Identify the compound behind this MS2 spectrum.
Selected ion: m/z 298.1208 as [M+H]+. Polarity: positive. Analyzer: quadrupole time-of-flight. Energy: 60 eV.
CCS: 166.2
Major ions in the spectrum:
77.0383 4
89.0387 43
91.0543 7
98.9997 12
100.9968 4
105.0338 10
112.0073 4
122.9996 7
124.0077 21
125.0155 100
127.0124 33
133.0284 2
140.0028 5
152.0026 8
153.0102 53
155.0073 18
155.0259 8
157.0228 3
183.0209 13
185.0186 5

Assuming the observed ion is [M+H]+, M is 298.1208 - 1.0073 = 297.1135 Da.
Considering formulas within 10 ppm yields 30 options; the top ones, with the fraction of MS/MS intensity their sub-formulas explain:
C15H20ClNO3 +1.2 ppm, 83%
C14H20NO4P +1.8 ppm, 83%
C13H17ClFN5 -7.2 ppm, 59%
C8H14F3N7O2 -8.7 ppm, 51%
Fragment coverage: C15H20ClNO3 equals C14H20NO4P. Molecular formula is C15H20ClNO3 (+1.2 ppm, RDBE 6).
What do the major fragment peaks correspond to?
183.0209 C9H8ClO2+, loss of C6H13NO
155.0259 C8H8ClO+, loss of C7H13NO2
153.0102 C8H6ClO+, loss of C7H15NO2
125.0155 C7H6Cl+, loss of C8H15NO3; chlorobenzyl
124.0077 C7H5Cl+, loss of C8H16NO3
105.0338 C7H5O+, loss of C8H16ClNO2; benzoyl
89.0387 C7H5+, loss of C8H16ClNO3
Give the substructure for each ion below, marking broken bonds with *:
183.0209 *Cc1cc(C(=O)OC)ccc1Cl
155.0259 *Cc1cc(C(*)=O)ccc1Cl
153.0102 *Cc1cc(C(*)=O)ccc1Cl
125.0155 *Cc1cc(*)ccc1Cl
Best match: C1COCC1CN(C)Cc1cc(C(=O)OC)ccc1Cl [C15H20ClNO3]
